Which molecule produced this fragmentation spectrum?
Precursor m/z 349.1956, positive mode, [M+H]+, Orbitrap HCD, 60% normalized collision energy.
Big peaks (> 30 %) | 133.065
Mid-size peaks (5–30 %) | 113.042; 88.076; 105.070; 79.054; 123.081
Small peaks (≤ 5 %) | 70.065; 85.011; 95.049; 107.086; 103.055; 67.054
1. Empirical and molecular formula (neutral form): C19H28N2O2S
2. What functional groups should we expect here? amide; tertiary amine; thioether; benzene ring; morpholine
3. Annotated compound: 2,5-dimethyl-N-{[4-(morpholin-4-yl)thian-4-yl]methyl}benzamide
4. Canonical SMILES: Cc1ccc(C)c(C(=O)NCC2(N3CCOCC3)CCSCC2)c1
